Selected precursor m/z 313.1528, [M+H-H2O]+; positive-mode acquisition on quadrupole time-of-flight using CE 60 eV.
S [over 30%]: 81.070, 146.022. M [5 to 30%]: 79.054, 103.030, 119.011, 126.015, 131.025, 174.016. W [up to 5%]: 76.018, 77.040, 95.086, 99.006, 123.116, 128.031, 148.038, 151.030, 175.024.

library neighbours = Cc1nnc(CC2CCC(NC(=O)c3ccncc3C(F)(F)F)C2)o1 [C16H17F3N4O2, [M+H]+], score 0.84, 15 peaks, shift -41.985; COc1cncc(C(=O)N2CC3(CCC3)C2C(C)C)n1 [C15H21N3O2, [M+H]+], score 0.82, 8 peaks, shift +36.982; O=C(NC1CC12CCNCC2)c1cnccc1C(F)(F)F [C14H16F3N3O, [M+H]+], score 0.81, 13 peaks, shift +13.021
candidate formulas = C16H21F3N2O2 (+1.7 ppm), C14H26F3O3P (-3.3 ppm), C11H22N8O2S (-7.7 ppm), C12H28Cl2N4O2 (-8.6 ppm); 45 CHNOPSFCl formulas within 10 ppm
formula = C16H21F3N2O2
smiles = C(F)(F)(F)c1cnccc1C(=O)NCC(C)(O)C1CCCCC1
